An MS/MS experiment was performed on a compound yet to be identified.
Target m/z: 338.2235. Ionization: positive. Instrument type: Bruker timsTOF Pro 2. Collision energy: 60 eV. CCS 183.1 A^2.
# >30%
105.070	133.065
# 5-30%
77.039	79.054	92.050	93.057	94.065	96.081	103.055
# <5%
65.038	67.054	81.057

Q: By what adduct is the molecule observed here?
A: [M+H]+
Q: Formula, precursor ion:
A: C21H28N3O+
Q: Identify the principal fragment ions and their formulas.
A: 133.065 C9H9O+; 105.070 C8H9+; 103.055 C8H7+; 96.081 C6H10N+; 94.065 C6H8N+; 92.050 C6H6N+; 79.054 C6H7+; 77.039 C6H5+
Q: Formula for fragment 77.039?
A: C6H5+
Q: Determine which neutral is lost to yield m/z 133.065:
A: C12H19N3
Q: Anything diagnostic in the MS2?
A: 77.039 = phenyl
Q: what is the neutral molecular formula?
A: C21H27N3O
Q: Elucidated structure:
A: Cc1cccc(C)c1C(=O)NCC1CCCN(Cc2cccnc2)C1
Q: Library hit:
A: 2,6-dimethyl-N-({1-[(pyridin-3-yl)methyl]piperidin-3-yl}methyl)benzamide
